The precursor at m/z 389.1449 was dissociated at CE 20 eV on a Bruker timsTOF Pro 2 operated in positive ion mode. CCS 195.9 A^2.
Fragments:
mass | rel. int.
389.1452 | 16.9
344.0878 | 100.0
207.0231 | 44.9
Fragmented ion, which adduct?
[M+H]+
What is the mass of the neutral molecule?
388.1369
Neutral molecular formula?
C19H21FN4O2S
Assign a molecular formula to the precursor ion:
C19H22FN4O2S+
What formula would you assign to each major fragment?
344.0878 C17H15FN3O2S+
Can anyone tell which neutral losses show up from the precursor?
C2H7N (dimethylamine or ethylamine) to 344.0878
Structure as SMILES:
c1ccc(C(CNC(=O)c2sc3ncn(C)c(=O)c3c2C)N(C)C)cc1F
